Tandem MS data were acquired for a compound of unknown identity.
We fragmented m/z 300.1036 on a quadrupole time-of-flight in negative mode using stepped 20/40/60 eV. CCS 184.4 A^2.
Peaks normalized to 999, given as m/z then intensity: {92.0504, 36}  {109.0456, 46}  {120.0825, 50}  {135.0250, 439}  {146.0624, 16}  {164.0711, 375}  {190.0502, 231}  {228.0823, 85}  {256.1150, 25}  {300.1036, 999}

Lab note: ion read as [M-H]-, so M = 300.1036 + 1.0073 = 301.1109 Da.
formula_candidates=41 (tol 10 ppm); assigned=C17H16FNO3; error=-1.8 ppm; rdbe=10
Top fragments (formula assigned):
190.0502 C10H8NO3-, loss of C7H7F
164.0711 C9H10NO2-, loss of C8H5FO
135.0250 C8H4FO-, loss of C9H11NO2
109.0456 C7H6F-, loss of C10H9NO3
92.0504 C6H6N-, loss of C11H9FO3
Cleaved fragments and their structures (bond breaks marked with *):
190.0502 *C(=O)Nc1ccc(CCC(=O)O)cc1
164.0711 *Nc1ccc(CCC(=O)O)cc1
135.0250 *C(=O)Cc1ccc(F)cc1
109.0456 *Cc1ccc(F)cc1
The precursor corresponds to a C17H16FNO3 species with structure O=C(O)CCc1ccc(NC(=O)Cc2ccc(F)cc2)cc1.
